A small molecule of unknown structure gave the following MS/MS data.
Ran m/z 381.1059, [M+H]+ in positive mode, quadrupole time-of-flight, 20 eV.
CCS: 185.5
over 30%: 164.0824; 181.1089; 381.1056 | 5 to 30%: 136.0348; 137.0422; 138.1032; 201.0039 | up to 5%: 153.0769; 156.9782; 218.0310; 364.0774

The [M+H]+ assignment implies a neutral mass of 381.1059 - 1.0073 = 380.0986 Da.
Formula: C16H20N4O3S2, +2.5 ppm, RDBE 9 (one of 166 candidates at 10 ppm).
Peak-by-peak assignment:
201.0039 C8H9O2S2+, loss of C8H12N4O
181.1089 C8H13N4O+, loss of C8H8O2S2
164.0824 C8H10N3O+, loss of C8H11NO2S2
138.1032 C7H12N3+, loss of C9H9NO3S2
137.0422 C8H9S+, loss of C8H12N4O3S
136.0348 C8H8S+, loss of C8H13N4O3S
Putative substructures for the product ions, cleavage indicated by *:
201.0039 *C1CC(C)S(=O)(=O)c2sccc21
181.1089 *NC(=O)Nc1cn(C)nc1C1CC1
164.0824 *C(=O)Nc1cn(C)nc1C1CC1
138.1032 *Nc1cn(C)nc1C1CC1
These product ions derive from CC1CC(NC(=O)Nc2cn(C)nc2C2CC2)c2ccsc2S1(=O)=O, molecular formula C16H20N4O3S2.
Note: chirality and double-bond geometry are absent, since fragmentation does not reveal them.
